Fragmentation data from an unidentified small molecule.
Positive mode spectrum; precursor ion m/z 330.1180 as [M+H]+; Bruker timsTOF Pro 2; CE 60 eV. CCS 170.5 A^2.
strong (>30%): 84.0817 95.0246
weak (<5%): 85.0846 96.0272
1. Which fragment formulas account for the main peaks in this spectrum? 84.0817 C5H10N+
2. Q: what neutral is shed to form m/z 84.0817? C8H5F3N4O2
3. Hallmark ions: 84.0817 = tetrahydropyridinium (piperidine type)
4. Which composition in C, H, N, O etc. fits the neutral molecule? C13H14F3N5O2
5. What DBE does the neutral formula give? 8
6. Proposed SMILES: O=C(c1cn[nH]c1)N1CCCCC1c1nnc(CC(F)(F)F)o1
